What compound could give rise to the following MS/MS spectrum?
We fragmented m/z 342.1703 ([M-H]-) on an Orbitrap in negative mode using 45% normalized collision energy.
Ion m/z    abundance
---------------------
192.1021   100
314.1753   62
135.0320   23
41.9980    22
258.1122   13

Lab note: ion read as [M-H]-, so M = 342.1703 + 1.0073 = 343.1776 Da.
20 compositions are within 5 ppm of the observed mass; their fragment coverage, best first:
C10H23F2N7O4 -1.1 ppm, 100%
C20H25NO4 -2.3 ppm, 100%
C13H25N7O2S -4.3 ppm, 94%
Parsimony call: C20H25NO4 (-2.3 ppm, RDBE 9) beats C10H23F2N7O4, which covers the fragments equally but needs more heteroatom kinds.
With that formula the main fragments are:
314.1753 C19H24NO3-, loss of carbon monoxide (CO)
258.1122 C15H16NO3-, loss of C5H8O
192.1021 C11H14NO2-, loss of C9H10O2
135.0320 C7H5NO2-, loss of C13H19O2
41.9980 CNO-, loss of C19H24O3; cyanate
Fragment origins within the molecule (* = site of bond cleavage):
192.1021 *N(*)c1ccc(C(=O)OCCCC)cc1
Identified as C(CC)COC(=O)c1ccc(N2C(=O)C3CCC(C)CC3C2=O)cc1 (molecular formula C20H25NO4).
